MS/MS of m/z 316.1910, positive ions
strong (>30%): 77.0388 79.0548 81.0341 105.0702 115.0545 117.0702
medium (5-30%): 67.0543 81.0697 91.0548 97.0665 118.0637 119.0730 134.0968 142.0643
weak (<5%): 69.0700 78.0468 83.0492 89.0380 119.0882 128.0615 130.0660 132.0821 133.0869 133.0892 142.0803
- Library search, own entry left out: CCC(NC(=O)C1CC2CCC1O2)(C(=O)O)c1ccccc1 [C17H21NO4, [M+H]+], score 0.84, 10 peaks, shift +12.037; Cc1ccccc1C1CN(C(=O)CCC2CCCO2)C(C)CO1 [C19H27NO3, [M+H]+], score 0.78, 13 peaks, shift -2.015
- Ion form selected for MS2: [M+H]+
- Neutral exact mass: 315.1834
- Empirical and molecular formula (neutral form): C19H25NO3
- Looking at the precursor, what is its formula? C19H26NO3+
- Assign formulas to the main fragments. 81.0341 C5H5O+; 79.0548 C6H7+; 77.0388 C6H5+
- Fingerprint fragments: 91.0548 = benzyl/tropylium, 77.0388 = phenyl
- Suggested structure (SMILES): Cc1ccccc1C1CN(C(=O)C2CC3CCC2O3)C(C)CO1
- Instrument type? Bruker timsTOF Pro 2
- Collision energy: 60 eV
- CCS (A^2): 168.9
